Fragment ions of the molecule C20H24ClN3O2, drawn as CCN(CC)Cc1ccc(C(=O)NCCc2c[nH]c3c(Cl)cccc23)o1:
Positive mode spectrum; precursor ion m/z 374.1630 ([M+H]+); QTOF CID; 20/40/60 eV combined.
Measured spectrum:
mz 81.0343 intens 247 = C5H5O+; mz 109.0291 intens 159 = C6H5O2+; mz 124.0399 intens 221 = C6H6NO2+; mz 164.0268 intens 315 = C9H7ClN+; mz 177.0347 intens 186; mz 184.0636 intens 146; mz 193.0891 intens 141; mz 201.0235 intens 138 = C11H6ClN2+; mz 219.0327 intens 425 = C11H8ClN2O+; mz 228.0582 intens 145; mz 244.0529 intens 97; mz 256.0533 intens 112; mz 272.0480 intens 95 = C15H11ClNO2+; mz 284.0483 intens 187 = C16H11ClNO2+; mz 301.0746 intens 1000 = C16H14ClN2O2+; mz 374.1640 intens 201 = C20H25ClN3O2+
